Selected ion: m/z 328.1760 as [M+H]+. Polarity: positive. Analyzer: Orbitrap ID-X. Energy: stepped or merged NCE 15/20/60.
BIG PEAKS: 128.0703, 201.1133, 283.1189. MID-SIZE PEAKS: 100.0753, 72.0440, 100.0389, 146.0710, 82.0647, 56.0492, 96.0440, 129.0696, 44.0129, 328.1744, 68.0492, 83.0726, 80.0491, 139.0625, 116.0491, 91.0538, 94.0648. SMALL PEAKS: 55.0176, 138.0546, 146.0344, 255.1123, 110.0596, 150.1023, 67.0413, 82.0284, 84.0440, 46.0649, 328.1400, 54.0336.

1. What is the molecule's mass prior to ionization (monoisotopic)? 327.1695
2. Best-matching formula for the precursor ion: C17H22N5O2+
3. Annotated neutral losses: C2H7N (dimethylamine or ethylamine) to 283.1189
4. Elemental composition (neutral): C17H21N5O2
5. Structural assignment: CCNC(=O)CCC(=O)N1CC(n2cc(-c3ccccc3)nn2)C1
